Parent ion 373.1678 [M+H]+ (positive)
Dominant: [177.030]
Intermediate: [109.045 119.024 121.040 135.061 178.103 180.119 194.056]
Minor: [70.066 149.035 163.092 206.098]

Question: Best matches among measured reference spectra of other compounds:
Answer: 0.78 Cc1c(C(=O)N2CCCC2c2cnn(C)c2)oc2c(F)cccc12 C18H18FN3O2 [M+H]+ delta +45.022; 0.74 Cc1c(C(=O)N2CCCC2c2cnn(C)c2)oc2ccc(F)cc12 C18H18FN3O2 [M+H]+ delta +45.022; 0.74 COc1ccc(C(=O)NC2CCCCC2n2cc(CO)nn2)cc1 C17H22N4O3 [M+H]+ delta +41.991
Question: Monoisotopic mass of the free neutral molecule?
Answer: 372.1598
Question: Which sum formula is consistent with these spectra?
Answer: C19H21FN4O3
Question: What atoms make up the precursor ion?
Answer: C19H22FN4O3+
Question: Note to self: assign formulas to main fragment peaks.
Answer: 178.103 C11H13FN+, 177.030 C8H5N2O3+, 109.045 C7H6F+
Question: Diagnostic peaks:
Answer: 109.045 = fluorobenzyl; 70.066 = pyrrolinium (proline/pyrrolidine immonium)
Question: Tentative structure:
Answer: COc1ncc(NC(=O)N2CCCC2Cc2cccc(F)c2)cc1C(N)=O
Question: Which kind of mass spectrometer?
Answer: Bruker timsTOF Pro 2
Question: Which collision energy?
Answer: 40 eV
Question: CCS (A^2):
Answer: 186.6
